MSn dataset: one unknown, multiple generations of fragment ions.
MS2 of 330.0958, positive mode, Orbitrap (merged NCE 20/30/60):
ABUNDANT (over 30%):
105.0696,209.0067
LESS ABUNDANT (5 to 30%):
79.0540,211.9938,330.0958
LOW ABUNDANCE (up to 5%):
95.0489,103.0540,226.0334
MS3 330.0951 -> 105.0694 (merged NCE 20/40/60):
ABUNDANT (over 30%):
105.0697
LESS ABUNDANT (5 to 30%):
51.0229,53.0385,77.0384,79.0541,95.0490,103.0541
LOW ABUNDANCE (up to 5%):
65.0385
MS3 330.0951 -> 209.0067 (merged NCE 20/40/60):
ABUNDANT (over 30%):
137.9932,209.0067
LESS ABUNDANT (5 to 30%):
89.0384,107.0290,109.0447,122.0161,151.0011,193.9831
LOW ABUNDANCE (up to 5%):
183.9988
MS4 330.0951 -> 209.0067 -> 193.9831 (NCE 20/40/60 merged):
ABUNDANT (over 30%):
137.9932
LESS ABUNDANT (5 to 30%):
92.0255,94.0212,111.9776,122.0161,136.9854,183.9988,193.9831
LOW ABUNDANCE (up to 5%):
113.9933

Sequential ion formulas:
C18H17FNO2S+ -(C10H8FNO2S)-> C8H9+
C18H17FNO2S+ -(C8H11N)-> C10H6FO2S+ -(CH3)-> C9H3FO2S+
Adduct	[M+H]+
Formula	C18H16FNO2S
Smiles	COc1c(C(=O)NCc2ccccc2C)sc2cccc(F)c12
Name	4-fluoro-3-methoxy-N-[(2-methylphenyl)methyl]-1-benzothiophene-2-carboxamide
